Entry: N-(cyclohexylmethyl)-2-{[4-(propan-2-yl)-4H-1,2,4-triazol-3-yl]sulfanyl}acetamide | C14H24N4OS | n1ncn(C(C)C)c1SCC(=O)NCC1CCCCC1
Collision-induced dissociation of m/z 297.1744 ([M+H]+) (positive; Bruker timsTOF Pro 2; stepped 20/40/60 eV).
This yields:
high: m/z 114.013 142.008 184.055 297.175
mid: m/z 70.040 97.102 114.129 186.052 255.127
low: m/z 141.024 144.004
CCS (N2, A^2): 177.6
